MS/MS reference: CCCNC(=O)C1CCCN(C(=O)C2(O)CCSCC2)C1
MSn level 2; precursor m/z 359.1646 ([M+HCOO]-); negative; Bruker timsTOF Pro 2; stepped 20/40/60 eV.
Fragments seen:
dominant: m/z 169.135	313.159
intermediate: m/z 160.044	197.130
minor: m/z 100.077	115.022
CCS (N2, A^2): 184.1
